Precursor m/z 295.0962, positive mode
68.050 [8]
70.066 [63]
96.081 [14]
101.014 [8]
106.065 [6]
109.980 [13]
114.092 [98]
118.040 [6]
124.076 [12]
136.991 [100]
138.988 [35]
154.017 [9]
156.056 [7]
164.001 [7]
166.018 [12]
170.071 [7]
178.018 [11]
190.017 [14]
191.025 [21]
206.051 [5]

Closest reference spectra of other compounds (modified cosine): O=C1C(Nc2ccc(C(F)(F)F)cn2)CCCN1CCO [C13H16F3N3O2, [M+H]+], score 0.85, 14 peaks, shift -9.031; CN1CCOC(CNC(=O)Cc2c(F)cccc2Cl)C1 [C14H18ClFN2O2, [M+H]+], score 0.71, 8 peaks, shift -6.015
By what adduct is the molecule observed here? [M+H]+
Which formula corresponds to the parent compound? C13H15ClN4O2
Elemental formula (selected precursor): C13H16ClN4O2+
Assigned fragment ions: 136.991 C6H2ClN2+, 114.092 C6H12NO+, 70.066 C4H8N+
Which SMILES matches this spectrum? c1c(C#N)cnc(NC2CCCN(CCO)C2=O)c1Cl
Instrument: Bruker timsTOF Pro 2
CE: 60 eV
Collision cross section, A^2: 167.5
